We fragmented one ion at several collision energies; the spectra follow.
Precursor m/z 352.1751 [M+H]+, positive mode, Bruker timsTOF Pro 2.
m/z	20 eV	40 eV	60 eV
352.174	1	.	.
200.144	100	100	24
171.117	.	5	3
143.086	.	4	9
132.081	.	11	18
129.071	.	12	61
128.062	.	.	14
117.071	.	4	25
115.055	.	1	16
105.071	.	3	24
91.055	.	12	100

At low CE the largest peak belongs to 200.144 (C14H18N+); by high CE, 91.055 (C7H7+) is largest.
formula	C17H20F3N5
smiles	FC(F)(F)Cn1nnnc1CN1CC(c2ccccc2)C2CCCC21
name	5-({3-phenyl-octahydrocyclopenta[b]pyrrol-1-yl}methyl)-1-(2,2,2-trifluoroethyl)-1H-1,2,3,4-tetrazole
